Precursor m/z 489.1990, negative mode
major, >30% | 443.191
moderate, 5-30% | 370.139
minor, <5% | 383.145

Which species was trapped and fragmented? [M+HCOO]-
Molecular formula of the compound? C22H28N4O6
Major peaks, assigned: 443.191 C22H27N4O6-
Functional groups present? ketone; phenol; alcohol; secondary amine; aniline nitrogen; benzene ring
Output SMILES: O=C1c2c(O)ccc(O)c2C(=O)c2c(NCCNCCO)ccc(NCCNCCO)c21
State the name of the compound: mitoxantrone
Instrument: Orbitrap ID-X
Collision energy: NCE 20%
